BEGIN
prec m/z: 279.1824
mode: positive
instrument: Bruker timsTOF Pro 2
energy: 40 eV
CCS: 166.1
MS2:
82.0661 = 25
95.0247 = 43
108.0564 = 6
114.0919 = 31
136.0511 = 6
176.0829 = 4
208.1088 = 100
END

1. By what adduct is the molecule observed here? [M+H]+
2. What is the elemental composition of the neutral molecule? C14H22N4O2
3. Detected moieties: amide, methoxy, tertiary amine, pyrrolidine, pyrazole
4. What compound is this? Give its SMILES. COC1CC(CN2CCCC2)N(C(=O)c2cn[nH]c2)C1
